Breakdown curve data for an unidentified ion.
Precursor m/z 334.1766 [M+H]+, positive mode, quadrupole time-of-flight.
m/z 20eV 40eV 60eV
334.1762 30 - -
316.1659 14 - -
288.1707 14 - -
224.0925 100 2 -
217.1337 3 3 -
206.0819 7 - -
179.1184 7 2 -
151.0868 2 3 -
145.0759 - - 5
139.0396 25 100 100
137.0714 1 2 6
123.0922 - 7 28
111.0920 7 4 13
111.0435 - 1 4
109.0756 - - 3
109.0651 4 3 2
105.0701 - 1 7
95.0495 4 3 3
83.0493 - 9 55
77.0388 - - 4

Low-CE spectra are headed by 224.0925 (C11H14NO4+); high-CE spectra are headed by 139.0396 (C7H7O3+).
fragments: 316.1659 C17H22N3O3+; 288.1707 C16H22N3O2+; 224.0925 C11H14NO4+; 139.0396 C7H7O3+; 123.0922 C7H11N2+; 111.0920 C6H11N2+; 83.0493 C5H7O+
formula: C17H23N3O4
smiles: Cc1cc(CO)oc1C(=O)NC1CCOC1c1c(C)nn(C)c1C
